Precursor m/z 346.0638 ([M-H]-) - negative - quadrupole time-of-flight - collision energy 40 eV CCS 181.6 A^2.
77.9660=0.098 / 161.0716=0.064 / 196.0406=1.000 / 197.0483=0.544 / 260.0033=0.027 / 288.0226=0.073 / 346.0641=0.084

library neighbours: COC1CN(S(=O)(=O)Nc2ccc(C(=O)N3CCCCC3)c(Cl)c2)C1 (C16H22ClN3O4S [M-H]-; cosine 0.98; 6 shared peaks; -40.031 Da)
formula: C13H18ClN3O4S
smiles: COC1CN(S(=O)(=O)Nc2ccc(C(=O)N(C)C)c(Cl)c2)C1
